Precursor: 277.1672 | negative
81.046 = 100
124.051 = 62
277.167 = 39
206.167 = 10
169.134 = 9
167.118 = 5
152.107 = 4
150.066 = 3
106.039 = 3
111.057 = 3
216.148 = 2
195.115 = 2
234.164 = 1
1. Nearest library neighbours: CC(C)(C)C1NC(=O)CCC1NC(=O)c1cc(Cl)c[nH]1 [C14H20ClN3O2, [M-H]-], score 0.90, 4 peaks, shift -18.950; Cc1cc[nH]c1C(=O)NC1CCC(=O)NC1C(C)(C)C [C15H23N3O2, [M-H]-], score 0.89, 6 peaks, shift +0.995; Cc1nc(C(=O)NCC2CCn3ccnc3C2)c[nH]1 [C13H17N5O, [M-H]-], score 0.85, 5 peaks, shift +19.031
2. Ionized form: [M-H]-
3. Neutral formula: C14H22N4O2
4. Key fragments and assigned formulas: 206.167 C12H20N3-, 124.051 C5H6N3O-, 81.046 C4H5N2-
5. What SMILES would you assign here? C(C)(C)(C)C1NC(=O)CCC1NC(=O)c1n[nH]cc1C
6. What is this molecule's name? N-[(2S,3R)-2-tert-butyl-6-oxopiperidin-3-yl]-4-methyl-1H-pyrazole-3-carboxamide
7. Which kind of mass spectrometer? Bruker timsTOF Pro 2
8. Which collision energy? 40 eV
9. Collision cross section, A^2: 171.7
